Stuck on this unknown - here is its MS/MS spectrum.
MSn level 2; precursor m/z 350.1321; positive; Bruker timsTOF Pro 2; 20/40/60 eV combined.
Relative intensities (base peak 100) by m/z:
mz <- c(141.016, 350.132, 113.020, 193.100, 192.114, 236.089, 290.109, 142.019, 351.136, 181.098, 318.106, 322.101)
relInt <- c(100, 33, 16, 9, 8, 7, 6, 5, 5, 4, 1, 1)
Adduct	[M+H]+
Formula	C17H17F2N3O3
Smiles	COCc1nnc(C23CCC2CCN3C(=O)c2ccc(F)cc2F)o1
